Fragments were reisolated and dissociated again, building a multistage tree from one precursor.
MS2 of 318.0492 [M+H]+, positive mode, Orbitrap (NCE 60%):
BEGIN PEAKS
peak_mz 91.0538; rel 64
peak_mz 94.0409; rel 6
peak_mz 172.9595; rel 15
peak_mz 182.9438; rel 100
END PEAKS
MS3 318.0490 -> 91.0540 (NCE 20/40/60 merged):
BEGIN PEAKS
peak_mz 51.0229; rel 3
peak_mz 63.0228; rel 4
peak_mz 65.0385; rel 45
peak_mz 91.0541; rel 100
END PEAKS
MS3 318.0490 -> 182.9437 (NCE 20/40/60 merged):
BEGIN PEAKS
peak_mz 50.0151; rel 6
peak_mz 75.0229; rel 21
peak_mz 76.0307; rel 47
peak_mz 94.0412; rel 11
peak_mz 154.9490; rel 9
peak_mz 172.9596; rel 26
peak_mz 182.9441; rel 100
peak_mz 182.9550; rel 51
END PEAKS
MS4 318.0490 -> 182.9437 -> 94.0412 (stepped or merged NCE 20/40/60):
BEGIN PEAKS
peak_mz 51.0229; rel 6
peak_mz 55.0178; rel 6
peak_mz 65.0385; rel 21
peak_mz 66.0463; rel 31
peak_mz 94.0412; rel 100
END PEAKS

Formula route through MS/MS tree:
C16H17BrNO+ -(C9H10BrNO)-> C7H7+
C16H17BrNO+ -(C9H13N)-> C7H4BrO+
{"formula": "C16H16BrNO", "smiles": "O=C(NCCCc1ccccc1)c1ccc(Br)cc1"}
